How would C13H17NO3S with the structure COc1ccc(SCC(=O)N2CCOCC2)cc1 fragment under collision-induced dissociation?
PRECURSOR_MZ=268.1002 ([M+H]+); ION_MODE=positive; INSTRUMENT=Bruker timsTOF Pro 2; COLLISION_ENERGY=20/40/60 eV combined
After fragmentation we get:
70.0661 (2), 77.0391 (4), 86.0606 (2), 88.0763 (100), 94.0421 (5), 107.0500 (9), 109.0652 (15), 114.0553 (3), 118.0328 (7), 137.0066 (10), 138.0139 (15), 139.0214 (5), 153.0375 (65), 160.0438 (10), 268.1004 (36)
Ion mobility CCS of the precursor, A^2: 158.6
